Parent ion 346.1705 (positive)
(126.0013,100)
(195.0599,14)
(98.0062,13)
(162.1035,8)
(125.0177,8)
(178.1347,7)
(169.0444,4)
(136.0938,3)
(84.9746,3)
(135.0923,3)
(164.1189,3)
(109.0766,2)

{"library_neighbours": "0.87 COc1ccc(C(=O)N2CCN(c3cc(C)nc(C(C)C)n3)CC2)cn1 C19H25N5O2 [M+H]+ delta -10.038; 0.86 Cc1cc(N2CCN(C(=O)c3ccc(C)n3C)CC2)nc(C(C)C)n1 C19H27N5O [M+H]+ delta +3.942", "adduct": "[M+H]+", "neutral_mass": "345.1623", "formula": "C17H23N5OS", "smiles": "Cc1cc(N2CCN(C(=O)c3csc(C)n3)CC2)nc(C(C)C)n1", "instrument": "Bruker timsTOF Pro 2", "collision_energy": "60 eV", "ccs": "191.2"}
